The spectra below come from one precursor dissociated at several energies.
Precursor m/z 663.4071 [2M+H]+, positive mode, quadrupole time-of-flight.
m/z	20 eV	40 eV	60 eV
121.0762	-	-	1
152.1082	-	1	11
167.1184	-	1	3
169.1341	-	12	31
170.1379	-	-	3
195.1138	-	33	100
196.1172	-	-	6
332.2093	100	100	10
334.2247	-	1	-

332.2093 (C17H26N5O2+) is most intense at low collision energy but is overtaken by 195.1138 (C10H15N2O2+) at high collision energy.
- List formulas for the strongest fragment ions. 332.2093 C17H26N5O2+, 195.1138 C10H15N2O2+, 169.1341 C9H17N2O+, 152.1082 C9H14NO+
- Formula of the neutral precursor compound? C17H25N5O2
- Name: 2-methyl-1-oxo-N-(4,5,6,7-tetrahydro-1H-indazol-5-yl)-2,8-diazaspiro[4.5]decane-8-carboxamide
- Elucidated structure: CN1CCC2(CCN(C(=O)NC3CCc4[nH]ncc4C3)CC2)C1=O
